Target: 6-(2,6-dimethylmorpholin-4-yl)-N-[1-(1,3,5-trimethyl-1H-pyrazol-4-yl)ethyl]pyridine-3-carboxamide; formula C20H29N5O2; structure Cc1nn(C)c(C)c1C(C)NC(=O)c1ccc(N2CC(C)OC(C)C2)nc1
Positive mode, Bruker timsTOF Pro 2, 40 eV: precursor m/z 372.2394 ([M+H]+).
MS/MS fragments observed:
mz_array <- c(111.0923, 121.0399, 122.0840, 133.0764, 135.0925, 137.1079, 162.0662, 178.0983, 218.1296, 219.1146, 236.1407)
intensity_array <- c(4, 3, 2, 2, 6, 100, 2, 52, 17, 29, 28)
CCS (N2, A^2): 207.0
